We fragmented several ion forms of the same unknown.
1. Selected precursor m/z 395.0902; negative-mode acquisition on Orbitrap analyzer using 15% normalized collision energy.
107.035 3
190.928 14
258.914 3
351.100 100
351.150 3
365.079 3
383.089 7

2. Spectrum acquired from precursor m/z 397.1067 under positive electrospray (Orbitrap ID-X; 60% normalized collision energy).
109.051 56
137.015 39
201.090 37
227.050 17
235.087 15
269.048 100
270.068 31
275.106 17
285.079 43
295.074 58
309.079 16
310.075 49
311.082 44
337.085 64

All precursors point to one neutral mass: 396.0975 from 395.0902 as [M-H]-, 396.0994 from 397.1067 as [M+H]+.
- Best-fit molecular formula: C20H17ClN4O3
- Annotate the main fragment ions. from the [M-H]- precursor, 383.089 C19H16ClN4O3-; 365.079 C19H14ClN4O2-; 351.100 C19H16ClN4O-
- Proposed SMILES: COc1ccc2c(c1)C(c1ccc(Cl)cc1)=NC(CC(=O)O)c1nnc(C)n1-2
- Identified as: I-BET762 carboxylic acid
